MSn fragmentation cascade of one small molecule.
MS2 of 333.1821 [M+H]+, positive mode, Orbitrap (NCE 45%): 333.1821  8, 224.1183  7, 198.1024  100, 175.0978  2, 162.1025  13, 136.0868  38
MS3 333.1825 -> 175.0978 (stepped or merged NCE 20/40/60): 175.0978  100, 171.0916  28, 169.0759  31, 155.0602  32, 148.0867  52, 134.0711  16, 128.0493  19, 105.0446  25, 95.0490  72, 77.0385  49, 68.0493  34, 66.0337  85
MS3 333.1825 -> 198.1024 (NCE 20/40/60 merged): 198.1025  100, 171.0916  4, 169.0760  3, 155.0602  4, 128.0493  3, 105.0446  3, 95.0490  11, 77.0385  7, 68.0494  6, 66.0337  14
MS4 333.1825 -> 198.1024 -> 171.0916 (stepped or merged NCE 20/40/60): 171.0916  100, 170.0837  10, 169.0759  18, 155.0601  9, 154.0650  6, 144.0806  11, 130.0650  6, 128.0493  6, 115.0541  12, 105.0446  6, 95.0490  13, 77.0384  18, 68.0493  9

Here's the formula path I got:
C19H21N6+ -(C10H10N2)-> C9H11N4+
C19H21N6+ -(C7H9N3)-> C12H12N3+ -(CHN)-> C11H11N2+
Question: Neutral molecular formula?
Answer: C19H20N6
Question: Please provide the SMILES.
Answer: Cc1ccnc(N2CCN(c3ccc(-c4ccccc4)nn3)CC2)n1
Question: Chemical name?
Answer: 3-[4-(4-Methylpyrimidin-2-yl)piperazin-1-yl]-6-phenylpyridazine
